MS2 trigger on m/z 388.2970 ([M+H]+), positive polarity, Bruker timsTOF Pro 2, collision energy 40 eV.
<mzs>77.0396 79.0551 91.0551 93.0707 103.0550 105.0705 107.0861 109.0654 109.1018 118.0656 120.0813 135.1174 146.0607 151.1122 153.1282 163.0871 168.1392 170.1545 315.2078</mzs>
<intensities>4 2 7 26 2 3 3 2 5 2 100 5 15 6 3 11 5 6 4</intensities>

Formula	C23H37N3O2
Smiles	CCN(CC)Cc1ccc(CNC(=O)NC2CCC3(CCOCC3)CC2)cc1
